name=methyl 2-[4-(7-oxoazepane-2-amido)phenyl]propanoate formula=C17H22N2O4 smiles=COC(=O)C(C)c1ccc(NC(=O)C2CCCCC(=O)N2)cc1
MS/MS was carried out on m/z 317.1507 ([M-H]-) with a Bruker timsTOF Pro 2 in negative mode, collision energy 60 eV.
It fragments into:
# intense
118.066 [C8H8N-] 158.025 [C9H4NO2-]
# moderate
104.051 [C7H6N-]
# faint
130.030 [C8H4NO-] 148.041 257.128 [C15H17N2O2-]
